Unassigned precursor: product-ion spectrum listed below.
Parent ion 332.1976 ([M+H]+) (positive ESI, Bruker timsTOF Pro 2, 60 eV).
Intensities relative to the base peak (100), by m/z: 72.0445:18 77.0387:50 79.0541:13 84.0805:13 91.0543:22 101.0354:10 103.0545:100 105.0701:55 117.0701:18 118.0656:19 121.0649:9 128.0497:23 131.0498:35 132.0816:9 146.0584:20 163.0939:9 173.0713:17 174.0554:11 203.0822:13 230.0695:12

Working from [M+H]+: M = 332.1976 - 1.0073 = 331.1903 Da.
10 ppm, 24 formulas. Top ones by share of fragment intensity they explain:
C11H25N9OS +0.1 ppm, 78%
C18H25N3O3 +2.2 ppm, 94%
C12H26N7O2P +5.3 ppm, 79%
C23H25NO -9.9 ppm, 81%
m/z 173.0713 cannot arise from C23H25NO, but from C18H25N3O3 it is readily C10H9N2O+.
Assigned: C18H25N3O3; ppm error +2.2; rings + double bonds 8.
Fragment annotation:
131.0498 C9H7O+, loss of C9H19N3O2
128.0497 C9H6N+, loss of C9H20N2O3
118.0656 C8H8N+, loss of C10H18N2O3
105.0701 C8H9+, loss of C10H17N3O3
103.0545 C8H7+, loss of C10H19N3O3
91.0543 C7H7+, loss of C11H19N3O3; benzyl/tropylium
77.0387 C6H5+, loss of C12H21N3O3; phenyl
Each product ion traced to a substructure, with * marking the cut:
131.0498 *CCc1cccc(C(*)=O)c1
105.0701 *CCc1cccc(*)c1
103.0545 *CCc1cccc(*)c1
91.0543 *Cc1cccc(*)c1
Our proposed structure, CN(C)C(=O)c1cccc(CCN2C(=O)NC(C(C)(C)C)C2=O)c1, matches the formula C18H25N3O3.
